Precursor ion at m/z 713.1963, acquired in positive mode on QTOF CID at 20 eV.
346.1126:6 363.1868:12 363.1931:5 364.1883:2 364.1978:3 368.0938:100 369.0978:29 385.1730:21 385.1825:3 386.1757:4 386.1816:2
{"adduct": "[2M+Na]+", "neutral_mass": "345.1037", "formula": "C16H13F2N5O2"}
